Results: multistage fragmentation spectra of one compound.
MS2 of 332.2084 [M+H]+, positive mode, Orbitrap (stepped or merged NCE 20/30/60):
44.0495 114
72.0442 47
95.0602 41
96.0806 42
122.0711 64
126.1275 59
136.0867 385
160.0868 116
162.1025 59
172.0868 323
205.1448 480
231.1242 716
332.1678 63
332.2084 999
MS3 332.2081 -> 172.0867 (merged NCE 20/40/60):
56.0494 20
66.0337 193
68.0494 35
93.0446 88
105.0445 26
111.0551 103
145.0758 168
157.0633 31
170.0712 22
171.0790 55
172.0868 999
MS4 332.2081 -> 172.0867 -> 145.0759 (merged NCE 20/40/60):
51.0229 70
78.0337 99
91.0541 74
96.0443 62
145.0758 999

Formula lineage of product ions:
C17H26N5O2+ -(C7H16N2O2)-> C10H10N3+ -(CHN)-> C9H9N2+
Q: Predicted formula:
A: C17H25N5O2
Q: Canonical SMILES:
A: O1CCC(NC(=O)N2CC3CN(c4nccc(C)n4)CC3C2)CC1
